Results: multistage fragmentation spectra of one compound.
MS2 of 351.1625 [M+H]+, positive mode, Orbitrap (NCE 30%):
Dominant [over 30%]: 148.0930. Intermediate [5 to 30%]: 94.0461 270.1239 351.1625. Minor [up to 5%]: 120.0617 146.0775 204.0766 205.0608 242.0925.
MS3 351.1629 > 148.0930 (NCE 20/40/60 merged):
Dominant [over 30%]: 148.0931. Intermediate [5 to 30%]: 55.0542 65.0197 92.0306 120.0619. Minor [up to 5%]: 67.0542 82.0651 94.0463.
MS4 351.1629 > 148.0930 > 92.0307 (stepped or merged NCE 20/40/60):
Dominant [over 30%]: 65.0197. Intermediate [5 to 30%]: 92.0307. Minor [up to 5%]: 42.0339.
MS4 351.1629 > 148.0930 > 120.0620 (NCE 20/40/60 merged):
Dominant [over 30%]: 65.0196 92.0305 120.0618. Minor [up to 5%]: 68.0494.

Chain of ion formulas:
C17H21F2N4O2+ -(C10H9N3O2)-> C7H12F2N+ -(C4H8)-> C3H4F2N+
C17H21F2N4O2+ -(C10H9N3O2)-> C7H12F2N+ -(C2H4)-> C5H8F2N+
Which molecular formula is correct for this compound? C17H20F2N4O2
Which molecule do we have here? N-[1-(2,2-difluoroethyl)piperidin-4-yl]-2-(2-methylpyridin-4-yl)-1,3-oxazole-4-carboxamide
Output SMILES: Cc1cc(-c2nc(C(=O)NC3CCN(CC(F)F)CC3)co2)ccn1
